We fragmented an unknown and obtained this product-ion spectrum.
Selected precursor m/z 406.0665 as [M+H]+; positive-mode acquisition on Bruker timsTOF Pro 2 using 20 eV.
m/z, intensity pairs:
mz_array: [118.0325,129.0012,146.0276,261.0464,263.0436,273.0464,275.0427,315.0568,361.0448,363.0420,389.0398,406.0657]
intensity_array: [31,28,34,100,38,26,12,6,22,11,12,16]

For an [M+H]+ ion, the uncharged species has mass 406.0665 - 1.0073 = 405.0592 Da.
221 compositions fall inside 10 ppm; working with C15H20ClN3O4S2 (+2.1 ppm; RDBE 7).
Key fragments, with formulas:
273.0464 C11H14ClN2O2S+, loss of C4H7NO2S
261.0464 C10H14ClN2O2S+, loss of C5H7NO2S
146.0276 C5H8NO2S+, loss of C10H13ClN2O2S
129.0012 C5H5O2S+, loss of C10H16ClN3O2S
118.0325 C4H8NOS+, loss of C11H13ClN2O3S
The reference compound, NC(=O)CSCCC(=O)Nc1ccc(Cl)c(S(=O)(=O)N2CCCC2)c1, has the formula C15H20ClN3O4S2.
